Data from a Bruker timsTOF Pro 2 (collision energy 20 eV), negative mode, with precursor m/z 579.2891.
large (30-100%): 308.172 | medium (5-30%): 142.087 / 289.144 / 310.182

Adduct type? [2M-H]-. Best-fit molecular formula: C13H18N6O2. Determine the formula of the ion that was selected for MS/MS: C26H35N12O4-. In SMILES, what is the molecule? O=c1nc(C2CCN(c3cc(OCC)ncn3)CC2)[nH][nH]1.
